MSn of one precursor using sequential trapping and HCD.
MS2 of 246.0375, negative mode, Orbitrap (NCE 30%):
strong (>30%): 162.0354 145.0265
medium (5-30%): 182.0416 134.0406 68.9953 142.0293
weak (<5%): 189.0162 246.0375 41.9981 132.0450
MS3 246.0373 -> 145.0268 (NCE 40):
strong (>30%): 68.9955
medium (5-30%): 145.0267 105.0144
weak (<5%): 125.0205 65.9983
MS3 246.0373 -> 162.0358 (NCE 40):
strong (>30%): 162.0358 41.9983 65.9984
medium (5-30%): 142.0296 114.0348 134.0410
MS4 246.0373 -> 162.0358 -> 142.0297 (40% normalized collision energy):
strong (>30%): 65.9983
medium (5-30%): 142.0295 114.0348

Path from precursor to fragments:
C10H7F3NO3- -(C3H3NO3)-> C7H4F3-
C10H7F3NO3- -(CH2F2O2)-> C9H5FNO- -(FH)-> C9H4NO-
ADDUCT	[M-H]-
FORMULA	C10H8F3NO3
SMILES	O=C(O)CNC(=O)c1ccccc1C(F)(F)F
NAME	2-{[2-(trifluoromethyl)phenyl]formamido}acetic acid
